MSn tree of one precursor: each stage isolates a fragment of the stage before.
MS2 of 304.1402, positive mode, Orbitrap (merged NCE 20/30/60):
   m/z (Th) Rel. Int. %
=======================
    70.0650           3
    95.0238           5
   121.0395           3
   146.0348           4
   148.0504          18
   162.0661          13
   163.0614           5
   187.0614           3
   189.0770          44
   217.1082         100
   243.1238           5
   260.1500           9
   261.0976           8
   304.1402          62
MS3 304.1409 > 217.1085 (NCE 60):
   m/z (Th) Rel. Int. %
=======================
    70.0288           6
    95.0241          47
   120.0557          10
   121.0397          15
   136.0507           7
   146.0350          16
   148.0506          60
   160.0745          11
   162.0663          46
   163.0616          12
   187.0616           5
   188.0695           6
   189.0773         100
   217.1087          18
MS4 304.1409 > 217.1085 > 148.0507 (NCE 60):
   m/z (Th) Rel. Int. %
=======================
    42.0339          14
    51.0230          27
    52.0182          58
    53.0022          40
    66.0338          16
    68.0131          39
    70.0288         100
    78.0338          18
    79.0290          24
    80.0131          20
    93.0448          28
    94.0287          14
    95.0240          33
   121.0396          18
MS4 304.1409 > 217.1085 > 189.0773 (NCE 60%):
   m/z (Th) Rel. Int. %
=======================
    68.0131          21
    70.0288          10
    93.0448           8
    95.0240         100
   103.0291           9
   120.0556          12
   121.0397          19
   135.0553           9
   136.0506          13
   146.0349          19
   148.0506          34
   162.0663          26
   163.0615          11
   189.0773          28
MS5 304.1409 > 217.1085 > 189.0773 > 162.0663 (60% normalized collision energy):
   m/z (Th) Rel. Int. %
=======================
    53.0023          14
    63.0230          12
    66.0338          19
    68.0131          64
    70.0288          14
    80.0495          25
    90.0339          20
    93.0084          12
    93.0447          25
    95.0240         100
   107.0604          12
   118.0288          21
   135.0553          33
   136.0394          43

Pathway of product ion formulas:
C14H18N5O3+ -(C3H5NO2)-> C11H13N4O+ -(C4H7N)-> C7H6N3O+
C14H18N5O3+ -(C3H5NO2)-> C11H13N4O+ -(C2H4)-> C9H9N4O+ -(CHN)-> C8H8N3O+
- Adduct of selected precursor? [M+H]+
- Proposed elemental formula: C14H17N5O3
- Molecule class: Piperazines
- Proposed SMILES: CCn1cc(C(=O)O)c(=O)c2cnc(N3CCNCC3)nc21
- Which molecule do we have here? pipemidic acid
